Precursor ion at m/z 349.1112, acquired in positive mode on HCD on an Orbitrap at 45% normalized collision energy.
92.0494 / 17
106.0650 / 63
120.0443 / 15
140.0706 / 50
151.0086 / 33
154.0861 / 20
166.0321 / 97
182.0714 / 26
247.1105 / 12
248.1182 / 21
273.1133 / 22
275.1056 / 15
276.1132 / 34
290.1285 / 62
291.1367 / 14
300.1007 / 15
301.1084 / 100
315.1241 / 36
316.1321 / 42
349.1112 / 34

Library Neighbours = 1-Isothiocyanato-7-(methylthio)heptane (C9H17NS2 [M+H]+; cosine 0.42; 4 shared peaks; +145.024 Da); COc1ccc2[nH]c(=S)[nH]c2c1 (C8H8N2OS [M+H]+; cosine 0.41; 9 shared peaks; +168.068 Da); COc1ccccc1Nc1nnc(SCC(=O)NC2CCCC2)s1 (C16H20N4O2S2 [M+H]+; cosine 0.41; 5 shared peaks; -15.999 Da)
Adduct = [M+H-H2O]+
Formula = C19H18N4O2S
Fragments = 166.0321 C8H8NOS+, 151.0086 C7H5NOS+, 106.0650 C7H8N+
Smiles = COc1ccnc(C[S+]([O-])c2nc3ccc(-n4cccc4)cc3[nH]2)c1C
